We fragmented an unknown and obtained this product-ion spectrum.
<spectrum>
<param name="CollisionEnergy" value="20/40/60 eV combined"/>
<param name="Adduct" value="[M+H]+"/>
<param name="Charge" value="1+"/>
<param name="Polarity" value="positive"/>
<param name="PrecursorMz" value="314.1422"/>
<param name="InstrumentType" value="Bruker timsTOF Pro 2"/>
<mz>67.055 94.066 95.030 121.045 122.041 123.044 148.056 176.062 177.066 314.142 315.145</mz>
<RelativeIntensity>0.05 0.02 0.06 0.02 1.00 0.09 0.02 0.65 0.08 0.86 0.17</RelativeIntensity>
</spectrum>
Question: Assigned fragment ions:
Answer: 176.062 C9H7FN3+; 95.030 C6H4F+; 67.055 C5H7+
Question: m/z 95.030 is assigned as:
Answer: C6H4F+
Question: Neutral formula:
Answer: C16H16FN5O
Question: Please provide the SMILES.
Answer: N#CC1(C(=O)NCc2nc(-c3ccc(F)cc3)n[nH]2)CCCC1
